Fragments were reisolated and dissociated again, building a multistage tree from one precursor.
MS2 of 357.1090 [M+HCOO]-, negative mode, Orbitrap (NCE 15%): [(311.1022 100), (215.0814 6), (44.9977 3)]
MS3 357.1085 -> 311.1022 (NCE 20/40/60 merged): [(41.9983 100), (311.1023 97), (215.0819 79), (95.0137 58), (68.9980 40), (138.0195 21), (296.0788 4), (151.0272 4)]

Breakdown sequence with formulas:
C18H17N2O6- -(CH2O2)-> C17H15N2O4-
What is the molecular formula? C17H16N2O4. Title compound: Piromelatine. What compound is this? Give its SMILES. COc1ccc2[nH]cc(CCNC(=O)c3cc(=O)cco3)c2c1.
